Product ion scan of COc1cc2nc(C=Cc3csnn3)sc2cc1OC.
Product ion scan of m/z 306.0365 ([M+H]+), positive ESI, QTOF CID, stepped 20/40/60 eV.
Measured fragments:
ions = [
    (202.033,24,"C11H8NOS+"),
    (205.000,12),
    (215.993,13),
    (230.028,20),
    (234.006,17),
    (245.052,23),
    (261.999,68),
    (278.031,100)
]
